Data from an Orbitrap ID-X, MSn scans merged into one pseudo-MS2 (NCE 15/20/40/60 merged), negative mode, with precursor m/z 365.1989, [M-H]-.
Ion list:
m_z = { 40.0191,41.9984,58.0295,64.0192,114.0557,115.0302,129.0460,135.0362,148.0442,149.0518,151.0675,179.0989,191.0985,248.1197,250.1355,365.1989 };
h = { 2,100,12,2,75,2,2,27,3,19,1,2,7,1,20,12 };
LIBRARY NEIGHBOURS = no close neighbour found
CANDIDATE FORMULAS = C18H27FN4O3 (-1.5 ppm), C17H31FO7 (+2.2 ppm), C21H34OS2 (+2.9 ppm), C20H31ClN2O2 (-3.4 ppm); 20 CHNOPSFCl formulas within 5 ppm
FORMULA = C18H27FN4O3
FRAGMENTS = 135.0362 C7H4FN2-, 114.0557 C5H8NO2-, 41.9984 CNO-
DIAGNOSTIC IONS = 41.9984 = cyanate
RDBE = 7
SMILES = CC(=O)N1CCCN(c2ccc(F)cc2NC(=O)NC(C)(C)CO)CC1
